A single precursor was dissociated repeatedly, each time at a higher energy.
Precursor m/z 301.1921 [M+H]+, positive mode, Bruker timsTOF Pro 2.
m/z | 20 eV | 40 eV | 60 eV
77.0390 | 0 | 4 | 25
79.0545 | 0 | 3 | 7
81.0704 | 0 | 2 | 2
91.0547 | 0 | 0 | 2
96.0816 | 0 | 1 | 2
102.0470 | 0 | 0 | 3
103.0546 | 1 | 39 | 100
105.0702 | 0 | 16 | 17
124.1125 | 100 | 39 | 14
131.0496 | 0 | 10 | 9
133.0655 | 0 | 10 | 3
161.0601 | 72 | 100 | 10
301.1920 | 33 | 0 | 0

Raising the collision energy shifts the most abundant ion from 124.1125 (C8H14N+) to 103.0546 (C8H7+).
Q: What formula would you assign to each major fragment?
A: 161.0601 C10H9O2+; 131.0496 C9H7O+; 124.1125 C8H14N+; 105.0702 C8H9+; 103.0546 C8H7+; 77.0390 C6H5+
Q: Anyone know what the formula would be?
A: C18H24N2O2
Q: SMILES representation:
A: NC1CC12CCC(NC(=O)c1cccc3c1CCOC3)CC2
